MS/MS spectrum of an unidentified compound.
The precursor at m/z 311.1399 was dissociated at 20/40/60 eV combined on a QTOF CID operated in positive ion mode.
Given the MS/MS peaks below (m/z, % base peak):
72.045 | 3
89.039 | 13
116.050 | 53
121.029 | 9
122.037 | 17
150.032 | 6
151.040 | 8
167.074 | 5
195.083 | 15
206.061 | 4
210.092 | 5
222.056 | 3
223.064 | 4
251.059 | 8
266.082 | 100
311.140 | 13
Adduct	[M+H]+
Neutral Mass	310.1317
Precursor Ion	C18H19N2O3+
Fragments	266.082 C16H12NO3+, 210.092 C14H12NO+, 195.083 C14H11O+, 151.040 C8H7O3+, 122.037 C7H6O2+, 121.029 C7H5O2+, 116.050 C8H6N+, 89.039 C7H5+
Neutral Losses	C2H7N (dimethylamine or ethylamine) to 266.082
Formula	C18H18N2O3
Rdbe	11
Groups	amide, methoxy, nitrile, benzene ring
Smiles	COc1cccc(C(=O)N(C)C)c1OCc1ccccc1C#N
